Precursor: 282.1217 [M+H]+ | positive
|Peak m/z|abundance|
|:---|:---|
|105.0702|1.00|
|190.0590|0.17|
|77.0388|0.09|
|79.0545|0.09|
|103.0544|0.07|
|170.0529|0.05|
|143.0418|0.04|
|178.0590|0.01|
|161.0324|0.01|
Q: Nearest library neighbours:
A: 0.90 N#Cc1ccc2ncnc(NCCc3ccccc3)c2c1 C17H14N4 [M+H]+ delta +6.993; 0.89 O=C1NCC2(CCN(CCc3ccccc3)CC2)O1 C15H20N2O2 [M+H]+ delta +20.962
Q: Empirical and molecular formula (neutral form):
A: C14H14F3N3
Q: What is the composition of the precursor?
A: C14H15F3N3+
Q: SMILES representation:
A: Cc1cc(C(F)(F)F)nc(NCc2ccccc2C)n1
Q: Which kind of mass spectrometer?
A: Bruker timsTOF Pro 2
Q: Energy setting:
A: 40 eV
Q: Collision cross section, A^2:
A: 157.7
